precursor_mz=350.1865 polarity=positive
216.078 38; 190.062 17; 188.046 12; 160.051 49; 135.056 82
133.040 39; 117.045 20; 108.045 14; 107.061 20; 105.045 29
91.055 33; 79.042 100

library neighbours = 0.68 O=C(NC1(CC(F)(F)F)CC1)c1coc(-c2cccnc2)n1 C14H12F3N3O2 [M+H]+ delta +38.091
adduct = [M+H]+
neutral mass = 349.1790
candidate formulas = C21H23N3O2 (+0.6 ppm), C13H24F5N3O2 (+1.0 ppm), C15H28ClN3O4 (+6.8 ppm), C13H24FN5O5 (+8.8 ppm); 39 CHNOPSFCl formulas within 10 ppm
formula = C21H23N3O2
smiles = CCC(c1ccccc1)N(C(=O)c1coc(-c2cccnc2)n1)C(C)C
instrument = Bruker timsTOF Pro 2
collision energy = 60 eV
ccs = 195.7
